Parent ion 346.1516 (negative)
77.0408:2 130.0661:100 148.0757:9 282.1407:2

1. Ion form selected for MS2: [M+HCOO]-
2. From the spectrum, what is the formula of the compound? C15H19N5O2
3. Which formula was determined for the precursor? C16H20N5O4-
4. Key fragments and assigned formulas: 148.0757 C9H10NO-, 130.0661 C9H8N-
5. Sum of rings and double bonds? 9
6. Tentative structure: O=C(NCCCn1cncn1)NC1c2ccccc2CC1O
7. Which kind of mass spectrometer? Bruker timsTOF Pro 2
8. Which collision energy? 40 eV
9. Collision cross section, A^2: 181.6
